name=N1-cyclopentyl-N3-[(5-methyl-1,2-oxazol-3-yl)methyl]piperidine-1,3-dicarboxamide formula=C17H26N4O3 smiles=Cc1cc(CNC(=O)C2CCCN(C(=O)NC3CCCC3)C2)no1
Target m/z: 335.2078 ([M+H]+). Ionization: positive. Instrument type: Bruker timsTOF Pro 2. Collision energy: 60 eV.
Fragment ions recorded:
**strong (>30%)** 84.081 [C5H10N+]
**medium (5-30%)** 67.054 [C5H7+],82.066 [C5H8N+],94.065 [C6H8N+],96.045 [C5H6NO+],112.076 [C6H10NO+],113.071 [C5H9N2O+],155.026
CCS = 182.8
